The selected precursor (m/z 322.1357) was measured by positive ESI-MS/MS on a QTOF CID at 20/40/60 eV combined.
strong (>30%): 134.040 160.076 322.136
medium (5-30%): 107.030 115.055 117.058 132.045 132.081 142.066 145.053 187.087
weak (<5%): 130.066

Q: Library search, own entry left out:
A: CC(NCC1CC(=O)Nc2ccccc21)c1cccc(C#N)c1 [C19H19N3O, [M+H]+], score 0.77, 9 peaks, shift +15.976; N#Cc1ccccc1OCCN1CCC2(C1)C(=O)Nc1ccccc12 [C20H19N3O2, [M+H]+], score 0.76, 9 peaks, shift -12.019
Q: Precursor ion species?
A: [M+H]+
Q: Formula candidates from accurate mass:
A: C19H16FN3O (+2.1 ppm), C8H19ClF3N7O (-2.3 ppm), C11H23N5O2S2 (-2.8 ppm), C13H21ClFN3O3 (+9.0 ppm); 43 CHNOPSFCl formulas within 10 ppm
Q: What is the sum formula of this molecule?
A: C19H16FN3O
Q: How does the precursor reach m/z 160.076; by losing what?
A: C9H7FN2
Q: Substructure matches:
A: lactam, tertiary amine, nitrile, benzene ring, pyrrolidine, aryl fluoride
Q: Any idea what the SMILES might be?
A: N#Cc1ccc(CN2CCC3(C2)C(=O)Nc2ccccc23)c(F)c1
